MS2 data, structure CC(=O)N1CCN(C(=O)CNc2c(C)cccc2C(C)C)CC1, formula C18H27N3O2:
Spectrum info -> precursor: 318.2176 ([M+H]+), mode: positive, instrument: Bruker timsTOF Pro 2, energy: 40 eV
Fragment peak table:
(86.060) 3 "C4H8NO+";
(87.092) 13 "C4H11N2+";
(91.054) 3 "C7H7+";
(120.081) 70 "C8H10N+";
(129.103) 12 "C6H13N2O+";
(132.081) 10 "C9H10N+";
(134.097) 13 "C9H12N+";
(146.097) 8 "C10H12N+";
(147.105) 78 "C10H13N+";
(149.119) 7 "C10H15N+";
(162.128) 100 "C11H16N+"
